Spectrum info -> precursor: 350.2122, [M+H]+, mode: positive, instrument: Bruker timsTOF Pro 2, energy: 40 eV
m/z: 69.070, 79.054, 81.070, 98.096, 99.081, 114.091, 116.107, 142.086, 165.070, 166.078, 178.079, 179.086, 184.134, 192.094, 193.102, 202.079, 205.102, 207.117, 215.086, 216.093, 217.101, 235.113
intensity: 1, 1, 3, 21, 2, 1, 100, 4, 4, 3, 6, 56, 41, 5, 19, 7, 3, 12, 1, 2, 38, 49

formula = C23H27NO2
rdbe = 11
smiles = O=C(CCCc1ccc2c(c1)-c1ccccc1C2)N1CCC(CO)CC1
